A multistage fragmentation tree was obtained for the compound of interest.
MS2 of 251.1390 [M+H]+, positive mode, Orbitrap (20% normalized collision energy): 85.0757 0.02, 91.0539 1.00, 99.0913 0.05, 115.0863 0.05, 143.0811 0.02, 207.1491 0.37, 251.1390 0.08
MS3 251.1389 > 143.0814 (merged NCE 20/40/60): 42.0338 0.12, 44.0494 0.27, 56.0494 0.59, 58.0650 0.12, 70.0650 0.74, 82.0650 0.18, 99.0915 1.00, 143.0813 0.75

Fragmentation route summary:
C13H19N2O3+ -(C7H8O)-> C6H11N2O2+
Formula	C13H18N2O3
Smiles	O=C(OCc1ccccc1)N1CCNCC1CO
